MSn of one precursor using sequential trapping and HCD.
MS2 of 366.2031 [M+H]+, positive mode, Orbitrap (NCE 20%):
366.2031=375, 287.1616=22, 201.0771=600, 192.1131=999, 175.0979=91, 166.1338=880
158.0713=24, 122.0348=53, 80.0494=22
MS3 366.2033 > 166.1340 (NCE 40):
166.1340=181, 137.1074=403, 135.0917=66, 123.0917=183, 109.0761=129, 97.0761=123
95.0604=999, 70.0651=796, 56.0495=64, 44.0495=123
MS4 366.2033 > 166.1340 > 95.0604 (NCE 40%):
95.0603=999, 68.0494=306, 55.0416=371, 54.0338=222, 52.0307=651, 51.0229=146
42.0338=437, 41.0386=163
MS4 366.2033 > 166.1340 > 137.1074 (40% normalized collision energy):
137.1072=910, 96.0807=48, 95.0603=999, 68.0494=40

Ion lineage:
C19H24N7O+ -(C10H8N4O)-> C9H16N3+ -(C4H9N)-> C5H7N2+
C19H24N7O+ -(C10H8N4O)-> C9H16N3+ -(CH3N)-> C8H13N2+
1. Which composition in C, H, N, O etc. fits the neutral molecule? C19H23N7O
2. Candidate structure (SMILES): Cn1nccc1C1CCCN(C(=O)Nc2ccn(Cc3ccncc3)n2)C1
